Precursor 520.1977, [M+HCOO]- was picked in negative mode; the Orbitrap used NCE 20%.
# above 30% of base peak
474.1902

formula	C28H29NO6
precursor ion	C29H30NO8-
fragments	474.1902 C28H28NO6-
smiles	COc1cc(C=Cc2ccc(NC(=O)C=Cc3cc(OC)c(OC)c(OC)c3)cc2)cc(OC)c1
name	STAT3-IN-1
